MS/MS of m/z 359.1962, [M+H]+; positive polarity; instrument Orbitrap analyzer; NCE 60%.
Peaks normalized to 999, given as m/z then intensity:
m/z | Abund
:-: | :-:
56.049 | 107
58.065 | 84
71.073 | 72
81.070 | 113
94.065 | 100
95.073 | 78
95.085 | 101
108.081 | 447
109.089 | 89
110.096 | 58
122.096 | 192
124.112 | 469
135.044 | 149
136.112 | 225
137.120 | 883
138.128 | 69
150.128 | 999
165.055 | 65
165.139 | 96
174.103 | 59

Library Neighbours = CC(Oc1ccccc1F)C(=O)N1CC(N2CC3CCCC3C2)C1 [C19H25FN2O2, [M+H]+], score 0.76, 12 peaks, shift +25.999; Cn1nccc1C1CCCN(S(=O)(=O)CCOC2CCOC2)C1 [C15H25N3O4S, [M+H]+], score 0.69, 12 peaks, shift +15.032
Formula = C20H26N2O4
Fragments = 150.128 C10H16N+; 137.120 C9H15N+; 136.112 C9H14N+; 124.112 C8H14N+; 108.081 C7H10N+
Groups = amide; tertiary amine; benzene ring; pyrrolidine
Smiles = CC(Oc1ccc2c(c1)OCO2)C(=O)N1CC(N2CC3CCCC3C2)C1
